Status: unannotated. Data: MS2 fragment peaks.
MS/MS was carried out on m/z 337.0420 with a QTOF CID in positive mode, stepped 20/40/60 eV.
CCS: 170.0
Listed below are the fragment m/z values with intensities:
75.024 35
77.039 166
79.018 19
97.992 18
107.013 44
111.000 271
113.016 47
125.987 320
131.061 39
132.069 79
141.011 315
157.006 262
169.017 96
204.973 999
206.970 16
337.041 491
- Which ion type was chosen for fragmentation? [M+H]+
- What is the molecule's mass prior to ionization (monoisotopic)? 336.0335
- Are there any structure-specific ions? 77.039 = phenyl
- Neutral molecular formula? C15H13ClN2O3S
- Please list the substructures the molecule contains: methoxy; benzene ring; imidazole; aryl chloride
- 2D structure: COc1cc(S(=O)(=O)n2c(C)nc3ccccc32)ccc1Cl
- Identify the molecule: 1-(4-chloro-3-methoxybenzenesulfonyl)-2-methyl-1H-1,3-benzodiazole
